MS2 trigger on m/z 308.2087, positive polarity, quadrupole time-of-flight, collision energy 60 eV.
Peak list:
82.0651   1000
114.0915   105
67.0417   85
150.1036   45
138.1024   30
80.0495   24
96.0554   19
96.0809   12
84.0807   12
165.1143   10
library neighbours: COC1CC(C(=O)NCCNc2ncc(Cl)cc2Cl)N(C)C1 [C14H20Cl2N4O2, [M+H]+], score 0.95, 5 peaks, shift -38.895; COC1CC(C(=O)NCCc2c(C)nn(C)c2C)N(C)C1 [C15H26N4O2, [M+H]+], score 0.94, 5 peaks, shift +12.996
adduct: [M+H]+
formula: C15H25N5O2
smiles: COC1CC(C(=O)NCc2nnc3n2CCCCC3)N(C)C1
